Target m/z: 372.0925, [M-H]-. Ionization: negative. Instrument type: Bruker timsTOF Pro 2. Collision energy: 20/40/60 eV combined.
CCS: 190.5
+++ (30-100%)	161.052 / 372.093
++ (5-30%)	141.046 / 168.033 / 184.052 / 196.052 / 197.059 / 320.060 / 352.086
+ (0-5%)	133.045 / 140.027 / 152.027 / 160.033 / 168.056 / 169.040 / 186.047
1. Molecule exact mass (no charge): 373.0993
2. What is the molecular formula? C19H17ClFN3O2
3. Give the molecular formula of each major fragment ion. 196.052 C11H6N3O-; 184.052 C10H6N3O-; 161.052 C9H6FN2-
4. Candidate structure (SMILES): COC(CNC(=O)c1c[nH]nc1-c1ccccc1F)c1cccc(Cl)c1
